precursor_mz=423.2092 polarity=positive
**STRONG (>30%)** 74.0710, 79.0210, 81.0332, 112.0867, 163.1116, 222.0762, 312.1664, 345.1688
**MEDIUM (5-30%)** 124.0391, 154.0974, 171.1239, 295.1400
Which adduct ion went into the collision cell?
[M+H]+
Which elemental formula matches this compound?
C17H26N8O5
Assigned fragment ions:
312.1664 C13H22N5O4+; 222.0762 C11H12NO4+; 112.0867 C5H10N3+; 81.0332 C5H5O+; 74.0710 C2H8N3+
npclassifier:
Carbohydrates > Nucleosides > Pyrimidine nucleos(t)ides
Structural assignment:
CN(CCC(N)CC(=O)NC1C=CC(n2ccc(N)nc2=O)OC1C(=O)O)C(=N)N
Compound:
Blasticidin S
Organisms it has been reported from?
Streptomyces griseochromogenes, Streptomyces morookaense and 4 more
Which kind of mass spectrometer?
Orbitrap ID-X
Which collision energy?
stepped or merged NCE 20/30/60
